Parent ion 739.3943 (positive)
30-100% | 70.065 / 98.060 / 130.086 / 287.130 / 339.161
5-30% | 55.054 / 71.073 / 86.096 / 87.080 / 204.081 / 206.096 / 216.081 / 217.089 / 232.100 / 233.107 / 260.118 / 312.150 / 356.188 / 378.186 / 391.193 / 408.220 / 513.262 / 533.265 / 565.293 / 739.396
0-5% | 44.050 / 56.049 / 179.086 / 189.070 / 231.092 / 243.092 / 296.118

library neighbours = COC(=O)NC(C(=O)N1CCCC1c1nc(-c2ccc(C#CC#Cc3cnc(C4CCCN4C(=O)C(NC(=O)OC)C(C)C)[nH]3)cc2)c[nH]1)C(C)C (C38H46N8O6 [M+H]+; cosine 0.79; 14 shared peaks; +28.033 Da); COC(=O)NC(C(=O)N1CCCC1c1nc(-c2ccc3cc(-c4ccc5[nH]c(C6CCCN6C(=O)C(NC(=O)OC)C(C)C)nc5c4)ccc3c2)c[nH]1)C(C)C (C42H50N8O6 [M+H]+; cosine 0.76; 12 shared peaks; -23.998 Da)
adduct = [M+H]+
neutral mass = 738.3853
formula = C40H50N8O6
fragments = 565.293 C33H37N6O3+; 391.193 C26H23N4+; 339.161 C22H19N4+; 287.130 C18H15N4+; 130.086 C6H12NO2+; 98.060 C5H8NO+; 70.065 C4H8N+; 55.054 C4H7+
diagnostic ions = 70.065 = pyrrolinium (proline/pyrrolidine immonium)
name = Daclatasvir
smiles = COC(=O)NC(C(=O)N1CCCC1c1ncc(-c2ccc(-c3ccc(-c4cnc(C5CCCN5C(=O)C(NC(=O)OC)C(C)C)[nH]4)cc3)cc2)[nH]1)C(C)C
instrument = Orbitrap ID-X, MSn scans merged into one pseudo-MS2
collision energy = NCE 20/40/45/60 merged
